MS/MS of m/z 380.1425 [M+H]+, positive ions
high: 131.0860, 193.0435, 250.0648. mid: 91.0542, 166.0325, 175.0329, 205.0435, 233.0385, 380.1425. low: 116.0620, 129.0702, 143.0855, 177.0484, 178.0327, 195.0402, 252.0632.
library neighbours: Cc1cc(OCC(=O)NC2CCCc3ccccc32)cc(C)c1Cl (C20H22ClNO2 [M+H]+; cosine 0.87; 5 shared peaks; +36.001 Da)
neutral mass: 379.1354
formula: C21H21N3O2S
fragments: 250.0648 C11H12N3O2S+, 193.0435 C9H9N2OS+, 131.0860 C10H11+
diagnostic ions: 91.0542 = benzyl/tropylium
smiles: O=C(COc1ncnc2sc3c(c12)CCC3)NC1CCCc2ccccc21
instrument: Bruker timsTOF Pro 2
collision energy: 40 eV
ccs: 199.3
